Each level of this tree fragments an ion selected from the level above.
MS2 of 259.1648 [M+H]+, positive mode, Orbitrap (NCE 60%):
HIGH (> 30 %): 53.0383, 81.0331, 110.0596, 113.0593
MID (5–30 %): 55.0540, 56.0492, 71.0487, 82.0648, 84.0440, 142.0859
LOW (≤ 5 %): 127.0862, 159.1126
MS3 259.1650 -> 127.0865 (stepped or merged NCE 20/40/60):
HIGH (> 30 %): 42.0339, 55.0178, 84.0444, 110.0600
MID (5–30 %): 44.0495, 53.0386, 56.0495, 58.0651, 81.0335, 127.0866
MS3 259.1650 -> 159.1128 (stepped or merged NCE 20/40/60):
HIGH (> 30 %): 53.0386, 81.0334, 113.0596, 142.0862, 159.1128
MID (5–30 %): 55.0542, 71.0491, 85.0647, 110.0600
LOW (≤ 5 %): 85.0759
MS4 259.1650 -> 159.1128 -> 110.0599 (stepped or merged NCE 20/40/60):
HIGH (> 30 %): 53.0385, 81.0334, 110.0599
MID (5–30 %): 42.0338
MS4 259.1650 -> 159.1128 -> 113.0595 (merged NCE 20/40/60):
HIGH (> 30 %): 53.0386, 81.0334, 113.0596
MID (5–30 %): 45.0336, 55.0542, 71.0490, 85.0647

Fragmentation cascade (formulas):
C12H23N2O4+ -(C6H12O3)-> C6H11N2O+
C12H23N2O4+ -(C5H8O2)-> C7H15N2O2+ -(CH7NO)-> C6H8NO+
C12H23N2O4+ -(C5H8O2)-> C7H15N2O2+ -(CH6N2)-> C6H9O2+
- Neutral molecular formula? C12H22N2O4
- Predicted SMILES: COC(=O)C1CNCCC1NC(=O)OC(C)(C)C
